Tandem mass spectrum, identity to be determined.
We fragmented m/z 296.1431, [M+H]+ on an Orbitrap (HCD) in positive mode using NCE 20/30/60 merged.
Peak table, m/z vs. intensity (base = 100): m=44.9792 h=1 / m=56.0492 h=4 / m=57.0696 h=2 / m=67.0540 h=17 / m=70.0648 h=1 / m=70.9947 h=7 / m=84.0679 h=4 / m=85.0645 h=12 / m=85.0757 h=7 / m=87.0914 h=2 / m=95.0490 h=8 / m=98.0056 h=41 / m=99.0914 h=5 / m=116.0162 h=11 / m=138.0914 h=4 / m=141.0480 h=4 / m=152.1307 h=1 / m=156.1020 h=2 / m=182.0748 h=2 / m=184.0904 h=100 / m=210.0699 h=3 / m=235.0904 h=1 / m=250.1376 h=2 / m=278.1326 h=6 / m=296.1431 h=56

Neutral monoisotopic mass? 295.1354
Formula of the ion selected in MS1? C14H22N3O2S+
Peak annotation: 184.0904 C8H14N3S+; 98.0056 C4H4NS+; 95.0490 C6H7O+; 85.0645 C5H9O+; 67.0540 C5H7+
What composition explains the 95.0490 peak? C6H7O+
Interpret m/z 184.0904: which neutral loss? C6H8O2
What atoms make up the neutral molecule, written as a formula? C14H21N3O2S
Calculate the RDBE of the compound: 6
What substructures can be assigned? amide, alcohol, tertiary amine, piperazine, thiazole
Predicted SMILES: O=C(N1CCN(Cc2cscn2)CC1)C1(O)CCCC1
